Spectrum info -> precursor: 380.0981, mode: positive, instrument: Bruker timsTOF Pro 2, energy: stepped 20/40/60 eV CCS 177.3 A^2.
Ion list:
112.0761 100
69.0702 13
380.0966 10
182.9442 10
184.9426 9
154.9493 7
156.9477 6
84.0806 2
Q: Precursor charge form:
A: [M+H]+
Q: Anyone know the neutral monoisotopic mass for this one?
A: 379.0895
Q: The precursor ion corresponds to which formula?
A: C17H23BrN3O2+
Q: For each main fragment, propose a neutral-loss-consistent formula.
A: 182.9442 C7H4BrO+, 154.9493 C6H4Br+, 112.0761 C6H10NO+, 69.0702 C5H9+
Q: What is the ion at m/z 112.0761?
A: C6H10NO+
Q: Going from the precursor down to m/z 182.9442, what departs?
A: C10H19N3O
Q: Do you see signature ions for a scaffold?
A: 84.0806 = tetrahydropyridinium (piperidine type)
Q: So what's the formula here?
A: C17H22BrN3O2
Q: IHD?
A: 8
Q: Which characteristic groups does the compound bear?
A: amide, urea, benzene ring, piperidine, piperazine, aryl bromide
Q: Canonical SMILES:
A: O=C(c1cccc(Br)c1)N1CCN(C(=O)N2CCCCC2)CC1
